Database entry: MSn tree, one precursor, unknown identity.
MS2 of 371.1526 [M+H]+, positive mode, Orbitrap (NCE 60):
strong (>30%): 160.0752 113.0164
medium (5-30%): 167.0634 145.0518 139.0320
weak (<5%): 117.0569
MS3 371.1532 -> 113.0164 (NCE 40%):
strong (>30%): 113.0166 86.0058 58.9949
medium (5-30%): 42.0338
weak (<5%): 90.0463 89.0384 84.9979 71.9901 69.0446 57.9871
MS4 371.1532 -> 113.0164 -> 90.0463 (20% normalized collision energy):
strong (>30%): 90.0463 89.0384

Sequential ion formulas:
C19H23N4O2S+ -(C15H18N2O2)-> C4H5N2S+
{"formula": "C19H22N4O2S", "smiles": "c1[nH]c2ccc(OC)cc2c1CC(=O)NC1CCN(c2nccs2)CC1"}
